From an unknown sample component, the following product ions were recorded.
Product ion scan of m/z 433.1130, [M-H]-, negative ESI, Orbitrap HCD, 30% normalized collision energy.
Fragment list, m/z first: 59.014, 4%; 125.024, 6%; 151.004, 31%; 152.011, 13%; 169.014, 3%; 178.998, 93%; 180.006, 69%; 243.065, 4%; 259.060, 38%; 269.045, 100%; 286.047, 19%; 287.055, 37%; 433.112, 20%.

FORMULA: C21H22O10
SMILES: CC1OC(OC2C(=O)c3c(O)cc(O)cc3OC2c2ccc(O)cc2)C(O)C(O)C1O
NAME: Engeletin
REPORTED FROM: Vitis vinifera, Smilax glabra, Smilax china and others
